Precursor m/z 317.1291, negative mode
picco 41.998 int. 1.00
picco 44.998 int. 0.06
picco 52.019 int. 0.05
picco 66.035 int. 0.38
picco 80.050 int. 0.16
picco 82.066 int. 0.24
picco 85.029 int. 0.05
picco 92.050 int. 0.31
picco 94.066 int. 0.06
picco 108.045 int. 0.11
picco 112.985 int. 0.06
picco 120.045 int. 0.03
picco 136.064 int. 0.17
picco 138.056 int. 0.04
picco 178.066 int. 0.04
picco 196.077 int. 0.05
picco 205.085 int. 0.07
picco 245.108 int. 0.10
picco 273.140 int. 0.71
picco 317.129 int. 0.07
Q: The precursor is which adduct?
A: [M-H]-
Q: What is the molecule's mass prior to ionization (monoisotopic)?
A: 318.1368
Q: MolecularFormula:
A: C20H18N2O2
Q: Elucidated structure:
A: O=C(Nc1onc2c1CCCC2)c1ccc(-c2ccccc2)cc1
Q: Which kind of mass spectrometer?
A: Orbitrap ID-X
Q: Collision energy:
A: 45% (normalized)
